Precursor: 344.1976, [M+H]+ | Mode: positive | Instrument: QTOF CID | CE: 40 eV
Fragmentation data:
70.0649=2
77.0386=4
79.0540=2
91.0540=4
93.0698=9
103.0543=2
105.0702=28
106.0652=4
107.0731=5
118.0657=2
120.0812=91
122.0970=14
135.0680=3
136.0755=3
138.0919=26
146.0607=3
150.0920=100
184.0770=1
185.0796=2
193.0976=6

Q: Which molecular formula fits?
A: C19H25N3O3
Q: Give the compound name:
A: 1-[(2-methoxy-4,6-dimethylpyridin-3-yl)methyl]-3-{[2-(methoxymethyl)phenyl]methyl}urea
Q: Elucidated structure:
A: COCc1ccccc1CNC(=O)NCc1c(C)cc(C)nc1OC
